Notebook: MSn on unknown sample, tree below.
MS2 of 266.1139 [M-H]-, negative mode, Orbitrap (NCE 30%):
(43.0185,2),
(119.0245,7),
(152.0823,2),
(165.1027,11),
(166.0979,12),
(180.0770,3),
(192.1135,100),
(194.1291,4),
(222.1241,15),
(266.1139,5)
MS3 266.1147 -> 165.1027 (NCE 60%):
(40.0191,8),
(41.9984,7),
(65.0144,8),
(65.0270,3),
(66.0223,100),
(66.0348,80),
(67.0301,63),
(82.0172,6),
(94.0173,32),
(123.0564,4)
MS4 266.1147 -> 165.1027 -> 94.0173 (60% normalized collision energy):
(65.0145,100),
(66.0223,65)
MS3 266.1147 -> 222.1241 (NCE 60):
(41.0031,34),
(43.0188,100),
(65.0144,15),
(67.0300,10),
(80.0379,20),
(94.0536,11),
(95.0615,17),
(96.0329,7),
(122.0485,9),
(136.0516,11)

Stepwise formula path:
C12H16N3O4- -(CO2)-> C11H16N3O2-
formula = C12H17N3O4
smiles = CCCN(CC(=O)O)C(=O)c1cnc2n1CCOC2
